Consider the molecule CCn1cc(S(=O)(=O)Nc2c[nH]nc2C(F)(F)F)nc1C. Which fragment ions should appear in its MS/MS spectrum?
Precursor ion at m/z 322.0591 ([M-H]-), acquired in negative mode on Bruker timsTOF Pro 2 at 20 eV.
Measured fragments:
Peak m/z	149.020	173.039	302.054	322.060
Intensity	7	100	7	42
annotation	-	C6H9N2O2S-	C10H10F2N5O2S-	C10H11F3N5O2S-
